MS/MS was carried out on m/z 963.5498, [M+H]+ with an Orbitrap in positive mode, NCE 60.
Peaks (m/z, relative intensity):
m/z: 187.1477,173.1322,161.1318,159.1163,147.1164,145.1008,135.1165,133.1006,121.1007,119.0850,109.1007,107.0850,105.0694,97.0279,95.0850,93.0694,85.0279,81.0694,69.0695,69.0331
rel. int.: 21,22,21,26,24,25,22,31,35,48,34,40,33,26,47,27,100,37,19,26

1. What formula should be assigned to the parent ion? C48H83O19+
2. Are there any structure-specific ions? 69.0695 = prenyl cation
3. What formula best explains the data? C48H82O19
4. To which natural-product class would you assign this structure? Terpenoids; Triterpenoids; Cucurbitane triterpenoids
5. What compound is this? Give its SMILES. C1CC(OC2OC(CO)C(O)C(O)C2O)C(C)(C)C2=CCC3C(C)(C(O)CC4(C)C(C(C)CCC(OC5OC(COC6OC(CO)C(O)C(O)C6O)C(O)C(O)C5O)C(C)(C)O)CCC34C)C12
6. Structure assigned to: Mogroside III
